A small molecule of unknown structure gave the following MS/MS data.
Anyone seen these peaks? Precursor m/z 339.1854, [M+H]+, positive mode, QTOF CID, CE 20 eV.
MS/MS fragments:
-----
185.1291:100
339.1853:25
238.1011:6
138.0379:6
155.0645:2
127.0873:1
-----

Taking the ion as [M+H]+, the neutral mass is 339.1854 - 1.0073 = 338.1781 Da.
Mass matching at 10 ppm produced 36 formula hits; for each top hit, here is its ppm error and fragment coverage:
C16H26N4O2S +1.4 ppm, 100%
C15H28ClFN2O3 +2.6 ppm, 100%
C14H28FN2O4P +3.1 ppm, 100%
C13H24F2N4O4 +4.6 ppm, 100%
C12H22N10S +9.3 ppm, 100%
Fragment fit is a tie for C16H26N4O2S and C12H22N10S. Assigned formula C16H26N4O2S (+1.4 ppm, RDBE 6).
Proposed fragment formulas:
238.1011 C11H16N3OS+, loss of C5H11NO
185.1291 C9H17N2O2+, loss of C7H10N2S
138.0379 C7H8NS+, loss of C9H19N3O2
Substructure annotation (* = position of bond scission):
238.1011 *C(C)CNC(=O)NC(c1nccs1)C1CC1
185.1291 *C(=O)NCC(C)N1CCOCC1C
138.0379 *C(c1nccs1)C1CC1
Spectrum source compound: CC(CNC(=O)NC(c1nccs1)C1CC1)N1CCOCC1C, C16H26N4O2S.
